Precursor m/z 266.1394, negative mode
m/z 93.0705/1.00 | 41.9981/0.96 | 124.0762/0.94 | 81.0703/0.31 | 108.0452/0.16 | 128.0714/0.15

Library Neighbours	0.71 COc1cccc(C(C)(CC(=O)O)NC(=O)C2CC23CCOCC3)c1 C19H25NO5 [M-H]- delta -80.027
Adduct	[M-H]-
Neutral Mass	267.1471
Candidate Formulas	C14H21NO4 (-1.4 ppm), C9H22ClN5O2 (+1.8 ppm), C8H22N5O3P (+2.4 ppm), C7H21N7O2S (-4.0 ppm); 7 CHNOPSFCl formulas within 5 ppm
Formula	C14H21NO4
Fragments	124.0762 C7H10NO-, 108.0452 C6H6NO-, 93.0705 C7H9-, 81.0703 C6H9-, 41.9981 CNO-
Rdbe	5
Smiles	O=C(O)C1CCCN(C(=O)C2CC23CCOCC3)C1
Instrument	Orbitrap ID-X
Collision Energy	60% (normalized)
